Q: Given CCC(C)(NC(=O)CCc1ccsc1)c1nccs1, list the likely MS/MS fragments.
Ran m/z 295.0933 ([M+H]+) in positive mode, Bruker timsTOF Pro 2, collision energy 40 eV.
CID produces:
86.0065 ... 2.6 (C3H4NS+), 97.0114 ... 5.6 (C5H5S+), 98.0064 ... 22.8, 99.0137 ... 7.9, 111.0268 ... 4.5 (C6H7S+), 112.0224 ... 5.5 (C5H6NS+), 125.0298 ... 12.1 (C6H7NS+), 140.0534 ... 100.0 (C7H10NS+)
